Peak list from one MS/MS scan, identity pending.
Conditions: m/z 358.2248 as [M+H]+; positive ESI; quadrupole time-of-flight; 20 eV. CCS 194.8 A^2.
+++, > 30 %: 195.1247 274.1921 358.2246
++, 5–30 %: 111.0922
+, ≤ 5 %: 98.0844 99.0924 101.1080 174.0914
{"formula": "C19H27N5O2", "smiles": "Cc1noc(CN2CCN(CC(=O)Nc3ccccc3C(C)C)CC2)n1"}
